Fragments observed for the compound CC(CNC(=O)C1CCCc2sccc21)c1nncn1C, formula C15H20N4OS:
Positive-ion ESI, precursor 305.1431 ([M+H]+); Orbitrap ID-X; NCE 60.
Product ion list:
95.012:86 103.054:8 112.087:44[C5H10N3+] 121.076:19 124.086:33[C6H10N3+] 137.042:100[C8H9S+] 141.113:30[C6H13N4+] 164.070:23
